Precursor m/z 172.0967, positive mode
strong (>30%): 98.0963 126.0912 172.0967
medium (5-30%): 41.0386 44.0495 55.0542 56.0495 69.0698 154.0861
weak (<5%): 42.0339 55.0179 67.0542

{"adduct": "[M+H]+", "formula": "C8H13NO3", "precursor_ion": "C8H14NO3+", "fragments": "154.0861 C8H12NO2+, 126.0912 C7H12NO+, 98.0963 C6H12N+", "groups": "carboxylic acid, lactam", "smiles": "O=C(O)CN1CCCCCC1=O", "instrument": "Orbitrap ID-X, MSn scans merged into one pseudo-MS2", "collision_energy": "merged NCE 15/20/40/60"}
